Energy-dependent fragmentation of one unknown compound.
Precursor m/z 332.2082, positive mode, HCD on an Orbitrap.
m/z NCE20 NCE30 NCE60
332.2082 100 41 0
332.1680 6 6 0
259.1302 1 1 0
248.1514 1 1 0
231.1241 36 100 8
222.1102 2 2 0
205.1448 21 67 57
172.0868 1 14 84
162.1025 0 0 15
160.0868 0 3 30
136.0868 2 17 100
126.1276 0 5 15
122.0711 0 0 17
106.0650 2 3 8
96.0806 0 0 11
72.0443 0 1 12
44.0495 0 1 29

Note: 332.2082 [C17H26N5O2+] is the top peak at low CE, replaced by 136.0868 [C7H10N3+] once the energy is high.
{"adduct": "[M+H]+", "fragments": "231.1241 C12H15N4O+; 205.1448 C11H17N4+; 172.0868 C10H10N3+; 162.1025 C9H12N3+; 160.0868 C9H10N3+; 136.0868 C7H10N3+; 122.0711 C6H8N3+; 96.0806 C6H10N+", "formula": "C17H25N5O2", "smiles": "Cc1ccnc(N2CC3CN(C(=O)NC4CCOCC4)CC3C2)n1"}
